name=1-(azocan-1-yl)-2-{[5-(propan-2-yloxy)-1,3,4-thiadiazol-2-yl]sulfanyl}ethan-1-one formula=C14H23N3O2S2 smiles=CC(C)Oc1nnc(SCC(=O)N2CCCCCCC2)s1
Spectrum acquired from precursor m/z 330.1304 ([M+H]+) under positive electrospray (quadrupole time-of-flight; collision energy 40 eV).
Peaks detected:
S [>30%]: 114.128 [C7H16N+] 146.968 [C3H3N2OS2+] 174.963 [C4H3N2O2S2+] 186.095 [C9H16NOS+]
M [5-30%]: 112.112 [C7H14N+] 158.100 [C8H16NS+]
W [<5%]: 71.025 76.952 140.108 [C8H14NO+]
